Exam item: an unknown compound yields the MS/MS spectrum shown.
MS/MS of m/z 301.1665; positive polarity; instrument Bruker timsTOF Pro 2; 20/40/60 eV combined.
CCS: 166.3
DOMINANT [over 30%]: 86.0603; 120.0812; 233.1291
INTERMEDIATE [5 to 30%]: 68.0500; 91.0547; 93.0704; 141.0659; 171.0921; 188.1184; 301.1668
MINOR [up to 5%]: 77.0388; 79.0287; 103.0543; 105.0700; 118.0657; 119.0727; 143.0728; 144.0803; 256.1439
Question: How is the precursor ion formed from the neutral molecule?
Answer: [M+H]+
Question: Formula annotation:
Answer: C16H20N4O2
Question: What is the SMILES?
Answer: O=C(NCc1ccc(Cn2cccn2)cc1)C1CC(O)CN1
